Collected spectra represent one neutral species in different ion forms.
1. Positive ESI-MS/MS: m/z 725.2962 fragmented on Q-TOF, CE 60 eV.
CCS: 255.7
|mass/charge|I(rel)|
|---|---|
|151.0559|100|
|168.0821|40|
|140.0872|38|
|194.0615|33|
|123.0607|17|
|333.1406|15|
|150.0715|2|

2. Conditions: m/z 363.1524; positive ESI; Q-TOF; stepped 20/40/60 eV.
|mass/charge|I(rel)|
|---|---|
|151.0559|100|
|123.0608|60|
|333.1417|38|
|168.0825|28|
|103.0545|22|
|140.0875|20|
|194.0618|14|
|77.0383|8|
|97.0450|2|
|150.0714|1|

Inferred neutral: 362.1445 from 725.2962 as [2M+H]+, 362.1451 from 363.1524 as [M+H]+
{"formula": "C19H20F2N2O3", "fragments": "from the [2M+H]+ precursor, 194.0615 C10H9FNO2+; 168.0821 C9H11FNO+; 151.0559 C9H8FO+; 140.0872 C8H11FN+; 123.0607 C8H8F+", "smiles": "O=C(NCCc1ccccc1F)NCCc1cc(F)cc2c1OCOC2"}
